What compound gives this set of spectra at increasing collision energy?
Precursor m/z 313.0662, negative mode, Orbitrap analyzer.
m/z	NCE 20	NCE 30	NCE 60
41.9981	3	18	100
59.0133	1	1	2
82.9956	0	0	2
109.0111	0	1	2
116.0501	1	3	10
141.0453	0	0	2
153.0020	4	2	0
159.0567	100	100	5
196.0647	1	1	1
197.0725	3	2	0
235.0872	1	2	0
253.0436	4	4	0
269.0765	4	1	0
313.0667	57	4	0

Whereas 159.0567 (C9H7N2O-) is the most intense fragment under gentle conditions, 41.9981 (CNO-) prevails under harsh ones.
adduct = [M-H]-
formula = C16H14N2O3S
smiles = O=C(O)CC(NC(=O)c1ccc2cc[nH]c2c1)c1cccs1
